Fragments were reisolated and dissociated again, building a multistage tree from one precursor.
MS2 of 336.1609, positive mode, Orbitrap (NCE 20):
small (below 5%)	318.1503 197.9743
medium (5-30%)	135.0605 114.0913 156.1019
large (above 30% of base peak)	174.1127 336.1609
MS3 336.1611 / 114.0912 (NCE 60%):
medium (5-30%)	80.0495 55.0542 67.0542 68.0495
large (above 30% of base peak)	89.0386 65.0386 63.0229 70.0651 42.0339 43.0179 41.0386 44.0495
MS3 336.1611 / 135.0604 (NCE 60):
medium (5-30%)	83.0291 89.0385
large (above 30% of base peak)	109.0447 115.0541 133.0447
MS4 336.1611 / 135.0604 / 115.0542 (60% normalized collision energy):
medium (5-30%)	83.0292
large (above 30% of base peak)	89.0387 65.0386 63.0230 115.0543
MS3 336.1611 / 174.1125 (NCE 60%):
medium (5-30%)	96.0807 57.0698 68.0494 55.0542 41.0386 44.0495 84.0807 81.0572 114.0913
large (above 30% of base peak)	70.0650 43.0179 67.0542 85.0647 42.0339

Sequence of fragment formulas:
C18H23FNO4+, minus C12H11FO3 gives C6H12NO+
C18H23FNO4+, minus C9H15NO4 gives C9H8F+, minus FH gives C9H7+
C18H23FNO4+, minus C10H7FO gives C8H16NO3+
adduct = [M+H]+
formula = C18H22FNO4
smiles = O=C(O)CCN(CC1CCCO1)C(=O)C1CCc2cc(F)ccc21
